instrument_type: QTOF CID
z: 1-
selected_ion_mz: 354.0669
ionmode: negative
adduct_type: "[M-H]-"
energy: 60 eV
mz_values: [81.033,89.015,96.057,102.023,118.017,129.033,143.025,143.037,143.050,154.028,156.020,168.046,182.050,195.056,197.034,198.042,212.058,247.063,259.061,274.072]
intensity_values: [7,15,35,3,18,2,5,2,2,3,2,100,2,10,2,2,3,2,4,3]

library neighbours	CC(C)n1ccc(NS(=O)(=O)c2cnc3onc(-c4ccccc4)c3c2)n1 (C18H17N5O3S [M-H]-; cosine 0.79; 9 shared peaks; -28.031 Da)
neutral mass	355.0739
formula	C16H13N5O3S
smiles	Cn1nccc1NS(=O)(=O)c1cnc2onc(-c3ccccc3)c2c1
name	N-(1-methyl-1H-pyrazol-5-yl)-3-phenyl-[1,2]oxazolo[5,4-b]pyridine-5-sulfonamide
